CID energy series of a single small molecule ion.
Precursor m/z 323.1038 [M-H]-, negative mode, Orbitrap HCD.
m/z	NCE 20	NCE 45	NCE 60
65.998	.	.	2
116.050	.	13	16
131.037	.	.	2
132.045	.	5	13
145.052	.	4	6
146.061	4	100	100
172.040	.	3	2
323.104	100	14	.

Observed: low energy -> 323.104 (C18H15N2O4-) base peak; high energy -> 146.061 (C9H8NO-) base peak.
{"fragments": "146.061 C9H8NO-; 132.045 C8H6NO-; 116.050 C8H6N-", "formula": "C18H16N2O4", "smiles": "COC(=O)c1cccc(NC(=O)Cc2noc3ccc(C)cc23)c1"}
